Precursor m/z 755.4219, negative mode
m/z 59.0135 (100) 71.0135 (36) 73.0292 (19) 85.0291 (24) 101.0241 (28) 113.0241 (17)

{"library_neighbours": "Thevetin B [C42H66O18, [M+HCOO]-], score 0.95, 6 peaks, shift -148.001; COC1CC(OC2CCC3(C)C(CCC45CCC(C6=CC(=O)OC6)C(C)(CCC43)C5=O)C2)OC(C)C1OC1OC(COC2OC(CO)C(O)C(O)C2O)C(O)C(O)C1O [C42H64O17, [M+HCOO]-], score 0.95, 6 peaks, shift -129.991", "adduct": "[M+HCOO]-", "neutral_mass": "710.4241", "formula": "C38H62O12", "diagnostic_ions": "113.0241 = hexuronic-acid or hexose ring fragment, 59.0135 = acetate or sugar cross-ring ion", "class": "Steroidal glycosides", "groups": "ester; ketone; alcohol; glycoside; steroid-type tetracycle", "smiles": "CC(=O)OC1CC2(C)C3CC=C4C(CC(OC5OC(CO)C(O)C(O)C5O)C(O)C4(C)C)C3(C)CCC2(C)C1C(C)(O)C(=O)CCC(C)(C)O", "instrument": "Orbitrap ID-X", "collision_energy": "60% (normalized)"}
